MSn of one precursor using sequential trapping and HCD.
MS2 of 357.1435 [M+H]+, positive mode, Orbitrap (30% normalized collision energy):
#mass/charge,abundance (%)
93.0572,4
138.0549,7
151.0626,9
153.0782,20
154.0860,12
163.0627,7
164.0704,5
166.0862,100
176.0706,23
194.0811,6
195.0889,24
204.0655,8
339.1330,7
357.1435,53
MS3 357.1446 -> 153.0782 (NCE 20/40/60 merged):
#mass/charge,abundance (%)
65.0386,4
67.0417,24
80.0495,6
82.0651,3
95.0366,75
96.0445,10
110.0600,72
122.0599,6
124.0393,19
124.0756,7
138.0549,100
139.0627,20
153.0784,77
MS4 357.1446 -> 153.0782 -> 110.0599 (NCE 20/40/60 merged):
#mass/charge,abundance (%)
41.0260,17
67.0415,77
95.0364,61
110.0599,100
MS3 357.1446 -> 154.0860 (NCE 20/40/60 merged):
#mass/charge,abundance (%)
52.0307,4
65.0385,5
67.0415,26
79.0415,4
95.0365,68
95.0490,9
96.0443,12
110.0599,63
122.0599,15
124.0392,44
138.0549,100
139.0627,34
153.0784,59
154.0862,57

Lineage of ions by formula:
C19H21N2O5+ -(C11H10NO3)-> C8H11NO2+ -(C2H3O)-> C6H8NO+
C19H21N2O5+ -(C11H9NO3)-> C8H12NO2+
1. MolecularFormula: C19H20N2O5
2. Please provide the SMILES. COc1ccc(NC(=O)COc2cccc3c2CCNC3=O)c(OC)c1
